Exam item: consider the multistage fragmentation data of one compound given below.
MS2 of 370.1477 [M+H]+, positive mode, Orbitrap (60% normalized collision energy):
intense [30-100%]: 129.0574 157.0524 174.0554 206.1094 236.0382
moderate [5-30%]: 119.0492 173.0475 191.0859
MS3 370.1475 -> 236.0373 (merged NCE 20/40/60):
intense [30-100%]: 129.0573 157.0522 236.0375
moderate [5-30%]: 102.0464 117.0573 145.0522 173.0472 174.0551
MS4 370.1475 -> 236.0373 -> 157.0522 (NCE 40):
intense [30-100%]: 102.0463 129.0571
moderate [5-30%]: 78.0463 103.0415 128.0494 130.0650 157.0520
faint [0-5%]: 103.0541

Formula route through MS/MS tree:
C21H24NO3S+ -(C10H14)-> C11H10NO3S+
{"formula": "C21H23NO3S", "smiles": "C(C)CN1CC(c2ccc(S(C)(=O)=O)cc2)=C(c2ccc(C)cc2)C1=O", "name": "Imrecoxib"}
